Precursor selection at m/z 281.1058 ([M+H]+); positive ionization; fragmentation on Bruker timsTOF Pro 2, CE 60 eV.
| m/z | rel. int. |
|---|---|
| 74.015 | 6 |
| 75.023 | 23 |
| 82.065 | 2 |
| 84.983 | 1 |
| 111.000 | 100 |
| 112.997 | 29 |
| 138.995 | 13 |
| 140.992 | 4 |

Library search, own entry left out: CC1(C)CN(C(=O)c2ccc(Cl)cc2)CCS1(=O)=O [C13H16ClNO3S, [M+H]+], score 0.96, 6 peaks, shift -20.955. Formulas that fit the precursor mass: C14H17ClN2O2 (+2.4 ppm), C15H12N4O2 (+8.9 ppm), C10H21N2O3PS (-9.0 ppm); 32 CHNOPSFCl formulas within 10 ppm. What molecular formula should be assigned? C14H17ClN2O2. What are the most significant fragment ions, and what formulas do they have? 138.995 C7H4ClO+, 111.000 C6H4Cl+, 75.023 C6H3+. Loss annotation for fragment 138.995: C7H14N2O. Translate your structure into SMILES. NC(=O)CC1CCN(C(=O)c2cccc(Cl)c2)CC1.
